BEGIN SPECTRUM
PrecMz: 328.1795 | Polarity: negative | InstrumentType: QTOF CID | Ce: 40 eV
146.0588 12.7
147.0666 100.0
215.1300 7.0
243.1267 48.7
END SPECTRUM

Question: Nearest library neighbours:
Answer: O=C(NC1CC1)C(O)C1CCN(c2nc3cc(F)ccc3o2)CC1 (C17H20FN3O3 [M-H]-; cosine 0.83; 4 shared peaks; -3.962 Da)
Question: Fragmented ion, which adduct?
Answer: [M-H]-
Question: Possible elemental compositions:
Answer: C14H24FN5O3 (+1.4 ppm), C17H23N5O2 (+4.9 ppm), C14H27N5O2S (-5.4 ppm); 25 CHNOPSFCl formulas within 10 ppm
Question: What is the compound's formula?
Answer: C17H23N5O2
Question: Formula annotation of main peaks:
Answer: 243.1267 C13H15N4O-, 215.1300 C12H15N4-, 147.0666 C7H7N4-
Question: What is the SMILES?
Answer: Cc1nnc(N2CCC(C(O)C(=O)NC3CC3)CC2)c(C#N)c1C
